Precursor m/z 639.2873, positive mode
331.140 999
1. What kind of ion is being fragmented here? [2M+Na]+
2. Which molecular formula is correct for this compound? C14H20N4O4
3. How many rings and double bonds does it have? 7
4. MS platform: Bruker timsTOF Pro 2
5. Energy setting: 20 eV
6. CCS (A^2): 239.5
